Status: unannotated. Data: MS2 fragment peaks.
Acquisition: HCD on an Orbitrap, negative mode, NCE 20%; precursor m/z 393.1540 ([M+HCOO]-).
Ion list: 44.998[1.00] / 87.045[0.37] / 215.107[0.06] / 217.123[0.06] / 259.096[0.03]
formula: C19H24O6
np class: Terpenoids; Sesquiterpenoids
smiles: C=C1C(=O)OC2C=C(C)C(=O)C=CC(C)(O)CC(OC(=O)C(C)C)C12
name: tagitinin C
